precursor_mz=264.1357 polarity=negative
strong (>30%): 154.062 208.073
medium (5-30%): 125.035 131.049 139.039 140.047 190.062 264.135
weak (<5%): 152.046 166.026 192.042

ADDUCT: [M-H]-
FORMULA: C13H19N3O3
FRAGMENTS: 208.073 C9H10N3O3-, 192.042 C8H6N3O3-, 190.062 C9H8N3O2-, 154.062 C6H8N3O2-, 140.047 C5H6N3O2-, 125.035 C5H5N2O2-
GROUPS: ester; amide; methoxy; pyrazole
SMILES: COC(=O)c1cc(NC(=O)C2CC(C)(C)C2)n(C)n1
NAME: methyl 5-(3,3-dimethylcyclobutaneamido)-1-methyl-1H-pyrazole-3-carboxylate
INSTRUMENT: Bruker timsTOF Pro 2
COLLISION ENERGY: 40 eV
CCS: 181.8
